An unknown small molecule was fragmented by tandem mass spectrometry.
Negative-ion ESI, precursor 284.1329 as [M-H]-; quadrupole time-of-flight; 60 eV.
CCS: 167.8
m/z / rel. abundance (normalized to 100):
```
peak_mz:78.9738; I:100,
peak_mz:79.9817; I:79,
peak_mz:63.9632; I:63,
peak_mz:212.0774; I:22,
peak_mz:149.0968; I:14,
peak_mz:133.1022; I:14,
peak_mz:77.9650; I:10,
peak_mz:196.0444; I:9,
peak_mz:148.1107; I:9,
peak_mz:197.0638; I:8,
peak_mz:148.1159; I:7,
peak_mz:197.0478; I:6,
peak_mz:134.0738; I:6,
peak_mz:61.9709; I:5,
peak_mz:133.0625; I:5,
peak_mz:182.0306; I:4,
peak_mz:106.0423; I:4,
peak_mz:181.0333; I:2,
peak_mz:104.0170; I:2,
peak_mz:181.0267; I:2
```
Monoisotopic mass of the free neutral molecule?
285.1399
What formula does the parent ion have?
C14H22NO3S-
Give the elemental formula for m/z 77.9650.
NO2S-
How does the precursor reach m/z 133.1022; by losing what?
C4H9NO3S
Write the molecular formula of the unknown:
C14H23NO3S
Inferred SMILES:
O=S(=O)(NC(CC)CO)c1cc(C(C)C)ccc1C
